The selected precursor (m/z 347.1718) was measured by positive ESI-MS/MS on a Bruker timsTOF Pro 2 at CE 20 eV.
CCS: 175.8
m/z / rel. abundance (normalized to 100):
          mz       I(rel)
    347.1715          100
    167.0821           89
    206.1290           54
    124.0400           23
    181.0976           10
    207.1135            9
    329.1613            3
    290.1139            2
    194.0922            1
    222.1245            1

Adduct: [M+H]+
Formula: C17H22N4O4
Groups: amide; piperazine
Smiles: C(=O)(c1ncoc1CC)N1CCN(C(=O)c2ncoc2CC)CC1C
Name: 1,4-bis(5-ethyl-1,3-oxazole-4-carbonyl)-2-methylpiperazine
